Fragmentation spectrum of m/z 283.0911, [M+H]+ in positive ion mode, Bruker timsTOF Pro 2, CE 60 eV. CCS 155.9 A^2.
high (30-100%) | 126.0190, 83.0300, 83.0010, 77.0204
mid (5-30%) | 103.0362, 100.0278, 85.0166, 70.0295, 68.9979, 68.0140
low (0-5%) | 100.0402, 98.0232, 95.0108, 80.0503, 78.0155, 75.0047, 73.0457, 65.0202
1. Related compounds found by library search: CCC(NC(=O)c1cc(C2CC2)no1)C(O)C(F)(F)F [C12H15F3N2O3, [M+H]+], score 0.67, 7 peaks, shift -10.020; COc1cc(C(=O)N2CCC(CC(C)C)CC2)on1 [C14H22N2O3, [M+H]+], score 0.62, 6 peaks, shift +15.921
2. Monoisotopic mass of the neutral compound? 282.0827
3. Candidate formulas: C13H15FN2O2S (0.0 ppm), C7H14F4N2O5 (-0.2 ppm), C11H17F2O4P (+2.0 ppm), C10H13F3N2O4 (+3.8 ppm), C8H18N4O3S2 (+6.3 ppm); 34 CHNOPSFCl formulas within 10 ppm
4. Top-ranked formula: C10H13F3N2O4
5. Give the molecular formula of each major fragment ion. 126.0190 C5H4NO3+; 103.0362 C5H5F2+; 83.0300 C2H5F2O+
6. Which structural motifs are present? amide; alcohol; methoxy; trifluoromethyl
7. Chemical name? 3-methoxy-N-(1,1,1-trifluoro-2-hydroxypentan-3-yl)-1,2-oxazole-5-carboxamide
8. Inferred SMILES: CCC(NC(=O)c1cc(OC)no1)C(O)C(F)(F)F
